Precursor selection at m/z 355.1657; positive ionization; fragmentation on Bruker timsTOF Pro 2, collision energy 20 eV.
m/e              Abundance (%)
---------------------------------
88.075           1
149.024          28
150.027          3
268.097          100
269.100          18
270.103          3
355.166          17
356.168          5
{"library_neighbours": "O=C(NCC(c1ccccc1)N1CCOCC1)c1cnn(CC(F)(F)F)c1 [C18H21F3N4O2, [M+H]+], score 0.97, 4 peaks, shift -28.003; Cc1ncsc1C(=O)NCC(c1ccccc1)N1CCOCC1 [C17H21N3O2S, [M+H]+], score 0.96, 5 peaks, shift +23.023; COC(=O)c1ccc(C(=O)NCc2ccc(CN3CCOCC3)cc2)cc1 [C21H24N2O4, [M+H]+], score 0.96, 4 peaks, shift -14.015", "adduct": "[M+H]+", "formula": "C20H22N2O4", "rdbe": "11", "smiles": "c1c(C(=O)O)cccc1C(=O)NCC(c1ccccc1)N1CCOCC1"}
